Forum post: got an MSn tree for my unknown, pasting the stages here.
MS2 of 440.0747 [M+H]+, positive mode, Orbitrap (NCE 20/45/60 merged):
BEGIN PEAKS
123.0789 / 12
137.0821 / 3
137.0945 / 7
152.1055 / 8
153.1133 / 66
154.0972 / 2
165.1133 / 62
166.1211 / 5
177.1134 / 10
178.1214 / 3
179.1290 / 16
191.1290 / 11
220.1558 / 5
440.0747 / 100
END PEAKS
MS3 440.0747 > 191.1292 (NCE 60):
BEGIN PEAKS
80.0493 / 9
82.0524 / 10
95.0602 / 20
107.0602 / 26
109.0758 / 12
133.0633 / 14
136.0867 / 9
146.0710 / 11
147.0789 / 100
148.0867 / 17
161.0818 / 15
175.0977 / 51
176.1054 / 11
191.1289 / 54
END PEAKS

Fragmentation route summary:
C17H23BrN5O2S+ -(C7H8BrNO2S)-> C10H15N4+
Formula	C17H22BrN5O2S
Smiles	Cc1cc(N(C)C)nc(N2CCN(S(=O)(=O)c3ccc(Br)cc3)CC2)n1
